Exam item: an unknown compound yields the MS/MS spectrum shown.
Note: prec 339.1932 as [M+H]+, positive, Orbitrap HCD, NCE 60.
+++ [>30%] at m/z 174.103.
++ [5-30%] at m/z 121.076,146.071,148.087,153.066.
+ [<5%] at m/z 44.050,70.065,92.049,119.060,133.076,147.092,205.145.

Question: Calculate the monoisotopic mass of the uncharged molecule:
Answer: 338.1855
Question: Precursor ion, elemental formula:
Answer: C18H23N6O+
Question: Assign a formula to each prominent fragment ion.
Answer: 205.145 C11H17N4+; 174.103 C10H12N3+; 148.087 C8H10N3+; 146.071 C8H8N3+; 121.076 C7H9N2+
Question: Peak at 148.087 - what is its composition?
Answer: C8H10N3+
Question: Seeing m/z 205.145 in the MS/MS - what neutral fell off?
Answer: C7H6N2O
Question: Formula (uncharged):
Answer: C18H22N6O
Question: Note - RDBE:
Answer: 11
Question: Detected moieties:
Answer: amide; pyrazole
Question: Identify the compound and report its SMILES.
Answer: CN(C(=O)c1cc(C2CC2)[nH]n1)C1CN(c2cc3c(nn2)CCC3)C1
